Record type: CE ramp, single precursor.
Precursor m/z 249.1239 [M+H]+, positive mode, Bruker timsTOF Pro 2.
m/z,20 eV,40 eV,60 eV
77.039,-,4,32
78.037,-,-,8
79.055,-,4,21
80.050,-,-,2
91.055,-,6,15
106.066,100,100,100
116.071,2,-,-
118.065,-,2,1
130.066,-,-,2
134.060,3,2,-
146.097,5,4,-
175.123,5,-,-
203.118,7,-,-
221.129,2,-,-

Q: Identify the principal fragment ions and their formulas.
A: 106.066 C7H8N+; 91.055 C7H7+; 79.055 C6H7+; 77.039 C6H5+
Q: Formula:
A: C13H16N2O3
Q: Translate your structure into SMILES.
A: CCC(C(=O)O)N1CC(=O)Nc2ccccc2C1
